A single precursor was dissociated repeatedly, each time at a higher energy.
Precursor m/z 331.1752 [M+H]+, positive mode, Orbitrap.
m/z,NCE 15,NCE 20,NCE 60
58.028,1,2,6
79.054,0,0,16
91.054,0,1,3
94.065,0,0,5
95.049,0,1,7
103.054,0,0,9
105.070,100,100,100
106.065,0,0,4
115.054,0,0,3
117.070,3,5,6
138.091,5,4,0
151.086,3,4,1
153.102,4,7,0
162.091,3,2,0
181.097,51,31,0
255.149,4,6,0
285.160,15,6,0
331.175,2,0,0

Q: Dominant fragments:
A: 105.070 C8H9+, 79.054 C6H7+
Q: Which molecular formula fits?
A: C17H22N4O3
Q: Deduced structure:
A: c1c(C2(O)CCOCC2)nnn1CC(=O)NC(C)c1ccccc1
